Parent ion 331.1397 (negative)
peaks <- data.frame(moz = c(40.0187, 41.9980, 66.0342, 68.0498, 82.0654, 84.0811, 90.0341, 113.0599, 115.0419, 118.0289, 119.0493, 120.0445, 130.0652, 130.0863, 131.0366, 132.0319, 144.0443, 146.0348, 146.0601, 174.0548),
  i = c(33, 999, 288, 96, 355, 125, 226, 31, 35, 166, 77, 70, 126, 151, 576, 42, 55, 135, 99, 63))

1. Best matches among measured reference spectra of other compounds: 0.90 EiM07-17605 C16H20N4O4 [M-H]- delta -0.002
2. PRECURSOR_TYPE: [M-H]-
3. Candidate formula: C16H20N4O4
4. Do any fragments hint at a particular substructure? 41.9980 = cyanate
5. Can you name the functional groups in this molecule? carboxylic acid, amide, benzene ring
6. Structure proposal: CC(C)CC(NC(=O)C(C)n1nnc2ccccc2c1=O)C(=O)O
7. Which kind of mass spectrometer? Orbitrap ID-X
8. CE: NCE 60
